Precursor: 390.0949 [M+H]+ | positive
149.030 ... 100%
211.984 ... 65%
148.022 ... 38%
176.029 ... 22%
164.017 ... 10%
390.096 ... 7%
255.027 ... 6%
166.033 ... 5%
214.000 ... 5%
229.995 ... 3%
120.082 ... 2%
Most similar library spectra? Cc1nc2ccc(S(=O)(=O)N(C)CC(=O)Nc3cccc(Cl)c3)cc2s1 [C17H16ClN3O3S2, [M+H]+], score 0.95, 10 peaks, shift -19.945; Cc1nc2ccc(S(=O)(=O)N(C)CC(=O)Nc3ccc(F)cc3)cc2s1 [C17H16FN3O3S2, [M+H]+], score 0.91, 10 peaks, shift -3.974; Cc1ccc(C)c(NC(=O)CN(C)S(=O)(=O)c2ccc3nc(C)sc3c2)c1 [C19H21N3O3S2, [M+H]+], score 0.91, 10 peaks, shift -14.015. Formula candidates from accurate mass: C18H19N3O3S2 (+2.2 ppm), C17H15F4NO5 (-2.6 ppm), C16H21FNO5PS (+3.6 ppm), C9H18Cl2FN9O3 (-4.5 ppm); 159 CHNOPSFCl formulas within 10 ppm. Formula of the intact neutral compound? C18H19N3O3S2. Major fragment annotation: 214.000 C8H8NO2S2+; 211.984 C8H6NO2S2+; 149.030 C8H7NS+; 148.022 C8H6NS+. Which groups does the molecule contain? amide; sulfonamide; benzene ring; thiazole. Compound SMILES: Cc1ccc(NC(=O)CN(C)S(=O)(=O)c2ccc3nc(C)sc3c2)cc1. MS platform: Bruker timsTOF Pro 2. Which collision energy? 40 eV. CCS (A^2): 188.1.
